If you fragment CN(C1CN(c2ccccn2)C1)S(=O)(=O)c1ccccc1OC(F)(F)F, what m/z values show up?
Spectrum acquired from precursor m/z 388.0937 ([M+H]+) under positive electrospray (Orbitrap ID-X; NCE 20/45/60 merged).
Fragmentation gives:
57.0572   127 | 96.0441   232 | 105.0446   53 | 107.0602   685 | 119.0602   184 | 120.0681   99 | 133.0759   220 | 388.0932   1000
